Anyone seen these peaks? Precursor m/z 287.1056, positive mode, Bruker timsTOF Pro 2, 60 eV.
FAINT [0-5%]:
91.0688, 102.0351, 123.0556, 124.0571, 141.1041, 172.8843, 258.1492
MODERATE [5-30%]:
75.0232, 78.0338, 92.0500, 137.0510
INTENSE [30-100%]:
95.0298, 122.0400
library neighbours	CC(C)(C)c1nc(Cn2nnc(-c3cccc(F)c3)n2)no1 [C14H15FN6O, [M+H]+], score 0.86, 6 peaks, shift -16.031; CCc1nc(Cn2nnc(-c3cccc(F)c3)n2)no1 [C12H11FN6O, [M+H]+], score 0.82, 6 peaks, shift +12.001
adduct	[M+H]+
formula	C13H11FN6O
groups	benzene ring; aryl fluoride
smiles	Fc1cccc(-c2nnn(Cc3noc(C4CC4)n3)n2)c1
